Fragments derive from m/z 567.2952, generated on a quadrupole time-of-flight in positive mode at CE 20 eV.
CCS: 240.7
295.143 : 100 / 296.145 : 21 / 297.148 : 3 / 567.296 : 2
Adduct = [2M+Na]+
Neutral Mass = 272.1525
Formula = C16H20N2O2
Fragments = 295.143 C16H20N2NaO2+
Rdbe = 8
